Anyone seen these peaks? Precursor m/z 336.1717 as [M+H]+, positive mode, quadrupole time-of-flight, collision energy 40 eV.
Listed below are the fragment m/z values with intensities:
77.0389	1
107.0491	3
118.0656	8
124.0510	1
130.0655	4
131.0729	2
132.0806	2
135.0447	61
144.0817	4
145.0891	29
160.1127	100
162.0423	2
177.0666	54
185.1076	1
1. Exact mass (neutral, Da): 335.1634
2. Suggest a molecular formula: C20H21N3O2
3. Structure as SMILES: COc1ccccc1-c1nnc(CNc2cccc3c2CCCC3)o1
